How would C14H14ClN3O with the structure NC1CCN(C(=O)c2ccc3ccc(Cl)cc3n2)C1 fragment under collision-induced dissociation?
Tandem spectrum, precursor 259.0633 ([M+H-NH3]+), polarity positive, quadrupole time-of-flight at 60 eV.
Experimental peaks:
51.9708/12%  75.0228/92%  127.0424/100%(C9H5N+)
